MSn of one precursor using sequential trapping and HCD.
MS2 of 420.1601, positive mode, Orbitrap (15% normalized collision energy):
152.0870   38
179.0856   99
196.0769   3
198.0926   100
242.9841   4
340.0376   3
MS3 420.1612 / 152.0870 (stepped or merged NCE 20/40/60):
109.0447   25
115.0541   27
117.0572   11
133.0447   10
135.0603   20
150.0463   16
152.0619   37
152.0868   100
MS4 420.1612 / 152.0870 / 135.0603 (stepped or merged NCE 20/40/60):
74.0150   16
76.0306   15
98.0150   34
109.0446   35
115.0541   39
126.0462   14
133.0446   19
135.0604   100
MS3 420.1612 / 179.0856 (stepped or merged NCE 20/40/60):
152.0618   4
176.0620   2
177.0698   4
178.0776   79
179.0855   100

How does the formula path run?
C25H23FNO4+, minus C16H12O4 gives C9H11FN+, minus H3N gives C9H8F+
C25H23FNO4+, minus C11H12FNO4 gives C14H11+
1. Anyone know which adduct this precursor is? [M+H]+
2. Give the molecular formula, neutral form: C25H22FNO4
3. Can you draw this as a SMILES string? O(CC1c2ccccc2-c2ccccc21)C(=O)NC(C)(Cc1ccccc1F)C(=O)O
